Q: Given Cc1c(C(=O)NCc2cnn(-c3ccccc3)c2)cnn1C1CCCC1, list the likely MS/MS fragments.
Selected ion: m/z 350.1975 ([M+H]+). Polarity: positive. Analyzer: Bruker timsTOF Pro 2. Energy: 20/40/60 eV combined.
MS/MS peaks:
	77.038, 8 C6H5+
	103.055, 5
	109.040, 41 C5H5N2O+
	117.058, 7 C8H7N+
	128.050, 15 C9H6N+
	130.065, 16 C9H8N+
	142.053, 7 C9H6N2+
	145.077, 15 C9H9N2+
	157.077, 100 C10H9N2+
	177.104, 5 C10H13N2O+
	282.135, 19 C15H16N5O+
	350.198, 65 C20H24N5O+
Ion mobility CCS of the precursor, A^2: 199.1
